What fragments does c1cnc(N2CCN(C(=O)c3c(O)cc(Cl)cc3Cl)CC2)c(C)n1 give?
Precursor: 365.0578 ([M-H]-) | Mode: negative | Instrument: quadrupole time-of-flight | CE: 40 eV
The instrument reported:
strong (>30%): 160.957 293.105 229.979 108.057 365.058
medium (5-30%): 177.115 255.994 124.980
